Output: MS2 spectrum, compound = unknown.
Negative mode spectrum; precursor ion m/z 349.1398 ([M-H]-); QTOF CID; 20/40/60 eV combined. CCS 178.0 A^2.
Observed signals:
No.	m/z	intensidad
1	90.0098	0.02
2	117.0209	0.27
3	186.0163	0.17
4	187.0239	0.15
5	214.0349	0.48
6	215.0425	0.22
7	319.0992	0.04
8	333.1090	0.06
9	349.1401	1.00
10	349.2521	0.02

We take [M-H]-, so the intact neutral weighs 349.1398 + 1.0073 = 350.1471 Da.
Even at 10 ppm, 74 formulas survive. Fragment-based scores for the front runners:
C12H23ClN6O4 +0.4 ppm, 76%
C11H23N6O5P +0.9 ppm, 78%
C16H17F3N6 +1.1 ppm, 97%
C18H23FN2O2S +1.9 ppm, 76%
C10H19FN8O5 +2.4 ppm, 78%
C16H17F3N6 is favoured by the fragmentation data (+1.1 ppm; RDBE 10).
Assign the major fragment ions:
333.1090 C15H12F3N6-, loss of CH4
214.0349 C7H3F3N5-, loss of C9H13N
187.0239 C6H2F3N4-, loss of C10H14N2
117.0209 C5HN4-, loss of C11H15F3N2
Candidate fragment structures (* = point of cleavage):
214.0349 *N(C)c1nc(C(F)(F)F)nc2[nH]cnc12
187.0239 *c1nc(C(F)(F)F)nc2[nH]cnc12
117.0209 *c1nc(*)c2nc[nH]c2n1
Output: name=N-{[3-(dimethylamino)phenyl]methyl}-N-methyl-2-(trifluoromethyl)-9H-purin-6-amine; formula=C16H17F3N6; smiles=CN(C)c1cccc(CN(C)c2nc(C(F)(F)F)nc3[nH]cnc23)c1
